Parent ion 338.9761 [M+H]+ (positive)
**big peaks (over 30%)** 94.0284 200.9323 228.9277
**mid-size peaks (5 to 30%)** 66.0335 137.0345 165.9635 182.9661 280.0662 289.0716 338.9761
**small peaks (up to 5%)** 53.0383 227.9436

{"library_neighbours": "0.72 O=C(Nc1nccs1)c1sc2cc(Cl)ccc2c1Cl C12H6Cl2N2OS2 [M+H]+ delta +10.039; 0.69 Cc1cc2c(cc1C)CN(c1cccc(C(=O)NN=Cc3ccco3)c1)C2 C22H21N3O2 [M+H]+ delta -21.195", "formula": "C14H8Cl2N2O2S", "fragments": "228.9277 C9H3Cl2OS+, 200.9323 C8H3Cl2S+, 94.0284 C5H4NO+", "rdbe": "11", "smiles": "O=C(NN=Cc1ccoc1)c1sc2cccc(Cl)c2c1Cl", "instrument": "Orbitrap ID-X", "collision_energy": "merged NCE 20/30/60"}
